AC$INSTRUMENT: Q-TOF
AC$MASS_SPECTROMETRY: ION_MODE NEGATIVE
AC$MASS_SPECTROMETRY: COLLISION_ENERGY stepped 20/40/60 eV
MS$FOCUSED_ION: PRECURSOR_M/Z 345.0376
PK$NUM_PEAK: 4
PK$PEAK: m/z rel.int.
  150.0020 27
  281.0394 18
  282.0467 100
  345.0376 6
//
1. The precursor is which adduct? [M-H]-
2. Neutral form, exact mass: 346.0446
3. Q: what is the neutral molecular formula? C16H14N2O3S2
4. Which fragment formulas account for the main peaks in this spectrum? 282.0467 C15H10N2O2S-; 281.0394 C15H9N2O2S-; 150.0020 C7H4NOS-
5. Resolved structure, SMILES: c1(-c2nc(C(=O)Nc3cccc(CS(C)=O)c3)cs2)ccoc1
